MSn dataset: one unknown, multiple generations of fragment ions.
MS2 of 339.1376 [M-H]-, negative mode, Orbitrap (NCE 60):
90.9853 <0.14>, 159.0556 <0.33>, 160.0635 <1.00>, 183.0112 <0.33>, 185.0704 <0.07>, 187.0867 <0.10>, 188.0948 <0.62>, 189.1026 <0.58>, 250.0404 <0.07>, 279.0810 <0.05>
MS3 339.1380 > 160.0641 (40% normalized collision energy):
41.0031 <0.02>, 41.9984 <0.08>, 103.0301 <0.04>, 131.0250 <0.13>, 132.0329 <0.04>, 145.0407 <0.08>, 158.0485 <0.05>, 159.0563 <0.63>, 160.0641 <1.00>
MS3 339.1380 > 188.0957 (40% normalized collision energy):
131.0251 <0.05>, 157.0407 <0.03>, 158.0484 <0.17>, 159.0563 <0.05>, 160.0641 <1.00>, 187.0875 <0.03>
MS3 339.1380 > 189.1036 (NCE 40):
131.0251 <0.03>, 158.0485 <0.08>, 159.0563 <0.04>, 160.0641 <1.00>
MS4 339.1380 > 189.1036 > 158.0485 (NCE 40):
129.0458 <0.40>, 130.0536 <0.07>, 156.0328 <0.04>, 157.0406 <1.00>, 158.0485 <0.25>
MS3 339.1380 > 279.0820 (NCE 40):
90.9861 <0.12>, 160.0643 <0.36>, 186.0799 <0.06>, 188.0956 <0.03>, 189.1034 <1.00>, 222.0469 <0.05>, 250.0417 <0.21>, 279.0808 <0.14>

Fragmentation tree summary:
C16H23N2O4S- -(C7H15O3S)-> C9H8N2O-
C16H23N2O4S- -(C5H11O3S)-> C11H12N2O-
C16H23N2O4S- -(C5H10O3S)-> C11H13N2O- -(C2H7)-> C9H6N2O-
C16H23N2O4S- -(C3H8O)-> C13H15N2O3S-
FORMULA: C16H24N2O4S
SMILES: N(c1ccc2c(c1)CCC(=O)N2CC)S(=O)(=O)CCOC(C)C
